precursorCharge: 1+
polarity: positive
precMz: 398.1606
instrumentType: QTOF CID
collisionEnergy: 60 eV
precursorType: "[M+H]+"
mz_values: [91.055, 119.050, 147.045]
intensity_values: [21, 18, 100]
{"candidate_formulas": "C20H23ClF3N3 (+0.2 ppm), C22H23NO6 (+2.0 ppm), C14H28ClN5O4S (-4.4 ppm), C11H22F2N9O3P (-4.5 ppm), C14H28Cl2F3N3O2 (+5.7 ppm); 107 CHNOPSFCl formulas within 10 ppm", "formula": "C22H23NO6", "smiles": "COc1cc2c(cc1OC)C(CC(=O)O)N(C(=O)c1ccc3c(c1)CCO3)CC2"}
